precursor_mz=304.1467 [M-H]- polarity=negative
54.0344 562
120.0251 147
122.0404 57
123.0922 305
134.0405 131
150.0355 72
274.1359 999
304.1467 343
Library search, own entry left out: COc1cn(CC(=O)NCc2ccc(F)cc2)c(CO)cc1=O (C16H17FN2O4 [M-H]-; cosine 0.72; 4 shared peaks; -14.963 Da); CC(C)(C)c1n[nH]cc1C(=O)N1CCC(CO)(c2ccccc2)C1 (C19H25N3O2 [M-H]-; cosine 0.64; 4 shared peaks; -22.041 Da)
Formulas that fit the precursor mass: C16H20FN3O2 (+0.1 ppm), C9H20FN9S (-2.2 ppm), C18H24ClNO (-2.2 ppm), C11H21ClFN7 (+2.9 ppm), C11H23F4N3S (-3.0 ppm); 12 CHNOPSFCl formulas within 5 ppm
What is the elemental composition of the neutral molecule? C16H20FN3O2
Annotated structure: CC(C)c1cc(C(=O)NC(CO)c2ccc(F)cc2)n(C)n1
Instrument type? Orbitrap ID-X
Which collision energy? merged NCE 20/30/60
